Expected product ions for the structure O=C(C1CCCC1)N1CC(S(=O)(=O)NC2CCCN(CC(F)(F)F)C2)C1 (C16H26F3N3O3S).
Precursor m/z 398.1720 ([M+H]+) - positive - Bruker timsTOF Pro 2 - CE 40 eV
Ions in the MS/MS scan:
69.0709 10 C5H9+
97.0655 3 C6H9O+
138.0532 2 C5H7F3N+
166.0845 100 C7H11F3N+
183.1113 2 C7H14F3N2+
273.0882 10 C9H16F3N2O2S+
302.1155 6 C10H19F3N3O2S+
Ion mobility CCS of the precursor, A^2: 181.3
